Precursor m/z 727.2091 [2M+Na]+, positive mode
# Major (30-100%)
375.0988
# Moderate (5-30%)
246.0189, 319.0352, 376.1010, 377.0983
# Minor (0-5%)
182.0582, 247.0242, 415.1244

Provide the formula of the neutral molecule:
C16H20N2O5S
Fragmentation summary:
375.0988 C16H20N2NaO5S+; 182.0582 C10H9NNaO+
Rings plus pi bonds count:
8
Which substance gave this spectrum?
2-[N-(butan-2-yl)-5-methoxyquinoline-8-sulfonamido]acetic acid
Structural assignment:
C(C)C(C)N(CC(=O)O)S(=O)(=O)c1ccc(OC)c2cccnc12
Which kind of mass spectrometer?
Bruker timsTOF Pro 2
CE:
20/40/60 eV combined
CCS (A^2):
261.5
